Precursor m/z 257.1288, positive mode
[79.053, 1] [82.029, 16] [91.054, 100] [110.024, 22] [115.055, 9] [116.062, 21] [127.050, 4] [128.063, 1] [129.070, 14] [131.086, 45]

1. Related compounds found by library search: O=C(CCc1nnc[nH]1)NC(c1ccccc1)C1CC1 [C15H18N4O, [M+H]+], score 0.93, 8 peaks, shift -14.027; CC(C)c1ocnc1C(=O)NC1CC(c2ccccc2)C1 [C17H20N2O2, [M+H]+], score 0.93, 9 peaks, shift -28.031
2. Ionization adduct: [M+H]+
3. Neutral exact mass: 256.1212
4. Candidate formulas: C15H16N2O2 (+1.4 ppm), C7H21ClN6S (-8.5 ppm), C8H21FN4S2 (+9.2 ppm); 19 CHNOPSFCl formulas within 10 ppm
5. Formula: C15H16N2O2
6. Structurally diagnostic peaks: 91.054 = benzyl/tropylium
7. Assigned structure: Cc1cc(C(=O)NC(c2ccccc2)C2CC2)on1
8. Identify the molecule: N-[cyclopropyl(phenyl)methyl]-3-methyl-1,2-oxazole-5-carboxamide
9. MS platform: Bruker timsTOF Pro 2
10. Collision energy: 40 eV
11. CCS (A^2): 159.3
